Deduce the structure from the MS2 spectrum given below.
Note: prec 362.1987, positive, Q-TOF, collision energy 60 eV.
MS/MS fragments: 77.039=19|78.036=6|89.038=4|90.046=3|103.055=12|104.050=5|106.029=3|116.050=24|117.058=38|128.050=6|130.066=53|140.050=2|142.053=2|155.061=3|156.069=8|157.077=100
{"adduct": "[M+H]+", "formula": "C21H23N5O", "groups": "amide, tertiary amine, benzene ring, pyridine, pyrazole", "name": "1-[(1-phenyl-1H-pyrazol-3-yl)methyl]-4-(pyridine-2-carbonyl)-1,4-diazepane", "smiles": "O=C(c1ccccn1)N1CCCN(Cc2ccn(-c3ccccc3)n2)CC1"}
